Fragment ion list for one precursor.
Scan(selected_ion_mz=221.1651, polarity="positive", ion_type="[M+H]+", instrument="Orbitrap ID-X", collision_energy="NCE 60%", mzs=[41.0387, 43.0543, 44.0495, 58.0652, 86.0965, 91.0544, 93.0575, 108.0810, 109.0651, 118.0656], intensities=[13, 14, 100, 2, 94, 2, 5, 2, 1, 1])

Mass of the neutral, [M+H]+ basis: 221.1651 - 1.0073 = 220.1578 Da
Got 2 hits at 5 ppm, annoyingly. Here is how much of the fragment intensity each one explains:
C13H20N2O +1.2 ppm, 100%
C10H21FN2O2 -4.0 ppm, 95%
Consensus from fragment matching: C13H20N2O (+1.2 ppm error, RDBE 5).
The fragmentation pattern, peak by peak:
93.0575 C6H7N+, loss of C7H14NO
86.0965 C5H12N+, loss of C8H9NO
44.0495 C2H6N+, loss of C11H15NO
43.0543 C3H7+, loss of C10H14N2O
41.0387 C3H5+, loss of C10H16N2O
Proposed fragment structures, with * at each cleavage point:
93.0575 *Nc1ccccc1*
86.0965 *C(C)NCCC
Compound: prilocaine. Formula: C13H20N2O. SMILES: CCCNC(C)C(=O)Nc1ccccc1C.
